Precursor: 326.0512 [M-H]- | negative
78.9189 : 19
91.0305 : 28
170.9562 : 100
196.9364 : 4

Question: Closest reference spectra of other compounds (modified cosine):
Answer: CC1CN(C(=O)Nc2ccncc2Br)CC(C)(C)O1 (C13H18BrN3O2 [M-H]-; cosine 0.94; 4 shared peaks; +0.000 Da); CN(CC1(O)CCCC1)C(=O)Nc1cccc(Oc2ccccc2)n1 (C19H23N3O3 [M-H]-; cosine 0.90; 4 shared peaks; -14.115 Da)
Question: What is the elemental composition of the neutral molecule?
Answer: C13H18BrN3O2
Question: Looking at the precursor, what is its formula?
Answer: C13H17BrN3O2-
Question: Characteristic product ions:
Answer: 78.9189 = bromide
Question: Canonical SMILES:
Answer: CC(C)(O)CN(C(=O)Nc1ccncc1Br)C1CC1
Question: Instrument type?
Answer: Bruker timsTOF Pro 2
Question: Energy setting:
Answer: 40 eV
Question: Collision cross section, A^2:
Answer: 164.8
